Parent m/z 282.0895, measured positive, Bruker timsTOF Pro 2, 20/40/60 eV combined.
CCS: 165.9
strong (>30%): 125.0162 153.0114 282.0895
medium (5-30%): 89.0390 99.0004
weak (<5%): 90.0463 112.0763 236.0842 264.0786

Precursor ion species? [M+H]+. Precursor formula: C14H17ClNO3+. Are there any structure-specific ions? 125.0162 = chlorobenzyl. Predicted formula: C14H16ClNO3. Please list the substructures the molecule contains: carboxylic acid; amide; benzene ring; piperidine; aryl chloride. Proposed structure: O=C(O)C1CCN(C(=O)c2cc(C)cc(Cl)c2)CC1. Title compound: 1-(3-chloro-5-methylbenzoyl)piperidine-4-carboxylic acid.
